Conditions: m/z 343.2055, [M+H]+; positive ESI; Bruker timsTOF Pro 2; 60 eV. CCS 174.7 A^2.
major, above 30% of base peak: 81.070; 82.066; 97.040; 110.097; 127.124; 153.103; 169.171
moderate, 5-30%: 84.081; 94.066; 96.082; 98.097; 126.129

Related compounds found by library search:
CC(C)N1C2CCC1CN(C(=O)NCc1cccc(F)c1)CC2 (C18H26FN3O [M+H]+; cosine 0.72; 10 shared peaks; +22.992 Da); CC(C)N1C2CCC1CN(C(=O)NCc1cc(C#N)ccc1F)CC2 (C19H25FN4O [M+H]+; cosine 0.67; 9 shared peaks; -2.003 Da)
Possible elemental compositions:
C17H30N2O3S (+1.5 ppm), C15H32FO5P (+3.2 ppm), C17H27FN2O4 (+8.0 ppm); 36 CHNOPSFCl formulas within 10 ppm
Which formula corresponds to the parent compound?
C17H30N2O3S
Note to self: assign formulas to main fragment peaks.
153.103 C8H13N2O+, 110.097 C7H12N+, 82.066 C5H8N+
Total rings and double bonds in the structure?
4
Give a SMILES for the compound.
CC(C)N1C2CCC1CN(C(=O)CC1(CS(C)(=O)=O)CC1)CC2
